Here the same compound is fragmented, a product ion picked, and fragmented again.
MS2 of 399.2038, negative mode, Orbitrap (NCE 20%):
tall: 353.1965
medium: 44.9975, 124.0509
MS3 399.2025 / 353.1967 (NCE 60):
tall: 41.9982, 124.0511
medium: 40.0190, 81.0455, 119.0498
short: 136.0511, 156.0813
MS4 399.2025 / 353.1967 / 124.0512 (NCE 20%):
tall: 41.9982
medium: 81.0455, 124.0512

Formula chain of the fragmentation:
C21H27N4O4-, minus CH2O2 gives C20H25N4O2-, minus C15H19NO gives C5H6N3O-
{"adduct": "[M+HCOO]-", "formula": "C20H26N4O2", "name": "1-(3-METHYL-1H-PYRAZOLE-5-CARBONYL)-4-PHENYL-3-(PYRROLIDIN-1-YL)PIPERIDIN-4-OL", "smiles": "Cc1cc(C(=O)N2CCC(O)(c3ccccc3)C(N3CCCC3)C2)n[nH]1"}
